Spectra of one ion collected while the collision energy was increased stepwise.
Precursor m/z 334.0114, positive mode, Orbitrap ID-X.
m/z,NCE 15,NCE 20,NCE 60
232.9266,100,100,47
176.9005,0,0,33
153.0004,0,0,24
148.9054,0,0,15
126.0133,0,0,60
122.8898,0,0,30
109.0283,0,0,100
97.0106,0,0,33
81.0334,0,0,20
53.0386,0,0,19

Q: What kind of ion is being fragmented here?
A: [M+H]+
Q: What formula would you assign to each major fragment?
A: 232.9266 C7H6BrO2S+, 176.9005 C4H2BrOS+, 153.0004 C7H5O2S+, 148.9054 C3H2BrS+, 126.0133 C6H6OS+, 97.0106 C5H5S+, 81.0334 C5H5O+, 53.0386 C4H5+
Q: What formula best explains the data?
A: C12H16BrNO3S
Q: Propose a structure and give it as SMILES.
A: Brc1sc(CNCC2CCOC2)c2c1OCCO2
